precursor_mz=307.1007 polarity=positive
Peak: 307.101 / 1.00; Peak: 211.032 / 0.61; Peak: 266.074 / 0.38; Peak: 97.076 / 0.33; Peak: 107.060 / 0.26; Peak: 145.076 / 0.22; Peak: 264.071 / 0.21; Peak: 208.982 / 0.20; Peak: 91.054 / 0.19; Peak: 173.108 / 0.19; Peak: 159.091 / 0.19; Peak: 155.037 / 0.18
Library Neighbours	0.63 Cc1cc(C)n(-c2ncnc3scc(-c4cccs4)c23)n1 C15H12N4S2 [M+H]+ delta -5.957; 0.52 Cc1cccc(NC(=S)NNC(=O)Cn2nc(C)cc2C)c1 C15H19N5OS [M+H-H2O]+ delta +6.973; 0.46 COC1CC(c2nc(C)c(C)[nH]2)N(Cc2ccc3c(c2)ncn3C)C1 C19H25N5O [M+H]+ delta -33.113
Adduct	[M+H]+
Neutral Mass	306.0939
Formula	C17H14N4S
Instrument	Orbitrap ID-X
Collision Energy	NCE 45
